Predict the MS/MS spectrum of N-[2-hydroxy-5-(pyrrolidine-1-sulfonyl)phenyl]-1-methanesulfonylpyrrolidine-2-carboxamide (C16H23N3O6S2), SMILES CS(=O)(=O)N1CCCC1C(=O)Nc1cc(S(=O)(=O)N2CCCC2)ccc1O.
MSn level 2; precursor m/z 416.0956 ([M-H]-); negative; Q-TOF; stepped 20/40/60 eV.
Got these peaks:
**dominant** 204.091,336.103,338.119,416.096
**intermediate** 78.987,133.017,170.999,202.076,241.066,267.044
**minor** 63.963,107.038,123.033,184.063,197.987
